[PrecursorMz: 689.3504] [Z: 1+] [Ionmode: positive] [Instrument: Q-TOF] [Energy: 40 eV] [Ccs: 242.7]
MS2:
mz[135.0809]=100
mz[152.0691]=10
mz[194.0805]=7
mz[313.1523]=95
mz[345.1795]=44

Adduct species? [2M+H]+. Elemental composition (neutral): C17H23F3N2O2. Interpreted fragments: 313.1523 C16H20F3N2O+; 152.0691 C6H9F3N+; 135.0809 C9H11O+. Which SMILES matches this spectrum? COCc1ccc(CNC2CCC(C(F)(F)F)N(C(C)=O)C2)cc1.
